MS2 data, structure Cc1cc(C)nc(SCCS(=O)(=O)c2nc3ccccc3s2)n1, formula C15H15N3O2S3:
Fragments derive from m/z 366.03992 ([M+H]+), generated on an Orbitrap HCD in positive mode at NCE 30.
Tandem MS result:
141.04812 | 992 C6H9N2S+; 162.03737 | 27; 167.06391 | 361 C8H11N2S+; 225.99927 | 1000 C9H8NO2S2+
